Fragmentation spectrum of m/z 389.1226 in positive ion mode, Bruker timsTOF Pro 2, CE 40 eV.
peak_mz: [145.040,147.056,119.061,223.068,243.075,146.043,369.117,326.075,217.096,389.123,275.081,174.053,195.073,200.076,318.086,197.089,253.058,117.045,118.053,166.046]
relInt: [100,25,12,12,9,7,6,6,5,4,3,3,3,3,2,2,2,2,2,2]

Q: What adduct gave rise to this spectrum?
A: [M+H]+
Q: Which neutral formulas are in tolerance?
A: C19H15F3N4O2 (+1.6 ppm), C14H26Cl2N2O6 (-3.8 ppm), C18H19F3O6 (+5.0 ppm), C18H25FO4S2 (-6.5 ppm), C11H25ClN6O3S2 (+9.1 ppm); 160 CHNOPSFCl formulas within 10 ppm
Q: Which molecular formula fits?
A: C19H15F3N4O2
Q: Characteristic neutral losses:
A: FH (hydrogen fluoride) to 369.117
Q: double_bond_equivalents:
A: 13
Q: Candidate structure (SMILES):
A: O=C1NCCN(C(=O)c2c[nH]c3ncccc23)C1c1ccc(C(F)(F)F)cc1
